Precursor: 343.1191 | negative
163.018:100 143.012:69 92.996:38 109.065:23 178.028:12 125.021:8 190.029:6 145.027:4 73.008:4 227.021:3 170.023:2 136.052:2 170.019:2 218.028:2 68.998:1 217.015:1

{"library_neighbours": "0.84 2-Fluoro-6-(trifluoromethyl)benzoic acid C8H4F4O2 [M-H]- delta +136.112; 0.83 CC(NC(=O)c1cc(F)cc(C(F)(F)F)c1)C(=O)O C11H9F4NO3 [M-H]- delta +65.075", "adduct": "[M-H]-", "formula": "C15H16F4N4O", "groups": "amide; aniline nitrogen; benzene ring; pyrazole; trifluoromethyl; aryl fluoride", "smiles": "Cc1nn(C)c(C)c1NC(=O)CNc1ccc(F)c(C(F)(F)F)c1", "instrument": "Bruker timsTOF Pro 2", "collision_energy": "60 eV", "ccs": "182.7"}
